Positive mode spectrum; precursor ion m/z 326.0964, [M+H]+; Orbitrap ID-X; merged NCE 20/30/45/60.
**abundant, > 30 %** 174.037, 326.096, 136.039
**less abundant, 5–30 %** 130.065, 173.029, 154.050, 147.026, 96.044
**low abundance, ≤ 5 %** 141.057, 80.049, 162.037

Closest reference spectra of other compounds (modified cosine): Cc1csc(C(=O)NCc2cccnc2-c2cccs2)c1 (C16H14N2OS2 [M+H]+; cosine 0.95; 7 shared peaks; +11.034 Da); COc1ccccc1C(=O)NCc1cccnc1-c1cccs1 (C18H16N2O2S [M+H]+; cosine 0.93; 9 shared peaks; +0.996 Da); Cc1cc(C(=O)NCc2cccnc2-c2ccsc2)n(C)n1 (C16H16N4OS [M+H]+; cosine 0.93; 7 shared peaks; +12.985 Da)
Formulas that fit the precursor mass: C10H20F4NO2PS (+0.8 ppm), C8H17FN7O2PS (+1.6 ppm), C17H15N3O2S (+1.9 ppm), C15H20NO3PS (-3.2 ppm); 33 CHNOPSFCl formulas within 5 ppm
Identify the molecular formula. C17H15N3O2S
PRECURSOR_FORMULA: C17H16N3O2S+
What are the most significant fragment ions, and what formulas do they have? 174.037 C10H8NS+; 173.029 C10H7NS+; 136.039 C7H6NO2+
What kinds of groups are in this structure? amide; methoxy; pyridine; thiophene
In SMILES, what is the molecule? O=C(NCc1cccnc1-c1ccsc1)c1cccnc1OC
